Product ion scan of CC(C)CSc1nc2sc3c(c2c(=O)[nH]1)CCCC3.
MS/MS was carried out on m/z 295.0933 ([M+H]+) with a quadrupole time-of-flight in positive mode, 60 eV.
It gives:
Strong: m/z 222.0047 [C10H8NOS2+],135.0269,91.0546,136.0340,205.0440 [C10H9N2OS+],150.0374,116.0499
Medium: m/z 125.9471,134.0187,118.0653,133.0113,117.0573
